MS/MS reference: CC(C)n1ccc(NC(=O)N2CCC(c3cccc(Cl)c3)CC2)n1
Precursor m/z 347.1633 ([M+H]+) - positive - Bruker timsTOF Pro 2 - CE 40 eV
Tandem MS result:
82.0407	2	C3H4N3+
84.0816	5	C5H10N+
110.0355	73	C4H4N3O+
125.0158	4	C7H6Cl+
144.0939	4	C11H12+
151.0317	3	C9H8Cl+
152.0825	23	C7H10N3O+
179.0631	4	C11H12Cl+
196.0894	100	C11H15ClN+
